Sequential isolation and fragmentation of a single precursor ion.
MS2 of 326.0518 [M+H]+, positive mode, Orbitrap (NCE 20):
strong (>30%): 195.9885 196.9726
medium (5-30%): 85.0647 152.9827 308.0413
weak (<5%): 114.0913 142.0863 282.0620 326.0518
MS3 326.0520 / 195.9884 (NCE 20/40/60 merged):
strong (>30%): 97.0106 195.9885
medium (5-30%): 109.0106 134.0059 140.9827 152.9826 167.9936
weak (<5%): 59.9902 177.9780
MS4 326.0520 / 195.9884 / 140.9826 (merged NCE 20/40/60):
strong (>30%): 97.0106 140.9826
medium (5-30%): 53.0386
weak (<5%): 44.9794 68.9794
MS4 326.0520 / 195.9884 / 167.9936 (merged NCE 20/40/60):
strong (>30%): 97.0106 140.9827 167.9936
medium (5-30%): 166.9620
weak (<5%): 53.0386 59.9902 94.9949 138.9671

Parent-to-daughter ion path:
C14H16NO4S2+, minus C6H10O3 gives C8H6NOS2+, minus C2HNO gives C6H5S2+
C14H16NO4S2+, minus C6H10O3 gives C8H6NOS2+, minus CO gives C7H6NS2+
Q: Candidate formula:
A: C14H15NO4S2
Q: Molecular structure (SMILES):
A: O=C(O)c1sc2ccsc2c1CNC(=O)C1CCCCO1
